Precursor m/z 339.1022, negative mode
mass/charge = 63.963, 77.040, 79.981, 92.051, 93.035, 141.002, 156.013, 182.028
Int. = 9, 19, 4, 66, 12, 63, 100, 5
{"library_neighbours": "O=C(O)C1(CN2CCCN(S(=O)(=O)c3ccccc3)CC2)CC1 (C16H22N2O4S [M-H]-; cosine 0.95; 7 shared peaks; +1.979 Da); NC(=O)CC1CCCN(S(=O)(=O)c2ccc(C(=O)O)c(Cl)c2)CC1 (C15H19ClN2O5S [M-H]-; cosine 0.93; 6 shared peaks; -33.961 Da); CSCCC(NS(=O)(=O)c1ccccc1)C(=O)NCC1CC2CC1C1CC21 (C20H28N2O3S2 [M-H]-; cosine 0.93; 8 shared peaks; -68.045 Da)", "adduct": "[M-H]-", "neutral_mass": "340.1093", "formula": "C15H20N2O5S", "precursor_ion": "C15H19N2O5S-", "smiles": "CC(NS(=O)(=O)c1ccccc1)C(=O)NC(CC(=O)O)C1CC1", "instrument": "Bruker timsTOF Pro 2", "collision_energy": "60 eV", "ccs": "173.8"}
